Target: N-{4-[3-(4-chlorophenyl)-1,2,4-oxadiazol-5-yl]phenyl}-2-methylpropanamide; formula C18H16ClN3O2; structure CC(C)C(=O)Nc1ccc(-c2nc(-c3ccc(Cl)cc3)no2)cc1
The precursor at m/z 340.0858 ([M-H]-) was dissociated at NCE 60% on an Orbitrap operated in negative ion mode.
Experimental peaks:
269.036	73
261.054	8
242.025	12
203.082	17
187.087	12
186.030	23
151.006	48
133.040	79
117.045	6
115.030	5
105.045	19
41.998	100
